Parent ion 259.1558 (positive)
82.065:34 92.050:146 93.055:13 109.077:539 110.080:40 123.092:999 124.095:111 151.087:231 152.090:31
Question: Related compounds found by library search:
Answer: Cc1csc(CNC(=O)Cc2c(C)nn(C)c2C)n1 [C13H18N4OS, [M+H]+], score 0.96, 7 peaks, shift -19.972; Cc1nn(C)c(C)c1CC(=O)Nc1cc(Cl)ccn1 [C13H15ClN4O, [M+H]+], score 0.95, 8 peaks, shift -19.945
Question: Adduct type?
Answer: [M+H]+
Question: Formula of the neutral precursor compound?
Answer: C14H18N4O
Question: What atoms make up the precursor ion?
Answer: C14H19N4O+
Question: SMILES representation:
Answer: Cc1ccnc(NC(=O)Cc2c(C)nn(C)c2C)c1
Question: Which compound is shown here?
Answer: N-(4-methylpyridin-2-yl)-2-(1,3,5-trimethyl-1H-pyrazol-4-yl)acetamide
Question: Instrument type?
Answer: Bruker timsTOF Pro 2
Question: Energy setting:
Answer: 40 eV
Question: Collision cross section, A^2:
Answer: 162.3
